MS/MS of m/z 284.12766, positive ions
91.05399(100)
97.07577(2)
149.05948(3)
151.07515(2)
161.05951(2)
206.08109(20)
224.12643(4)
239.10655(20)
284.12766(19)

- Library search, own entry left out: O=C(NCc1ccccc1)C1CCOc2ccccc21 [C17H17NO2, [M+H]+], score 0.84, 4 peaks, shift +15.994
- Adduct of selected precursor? [M+H]+
- What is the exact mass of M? 283.1208
- Which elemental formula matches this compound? C17H17NO3
- Structure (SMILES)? CC1Oc2ccccc2OC1C(=O)NCc1ccccc1
- Which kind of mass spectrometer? Orbitrap ID-X
- CE: NCE 15
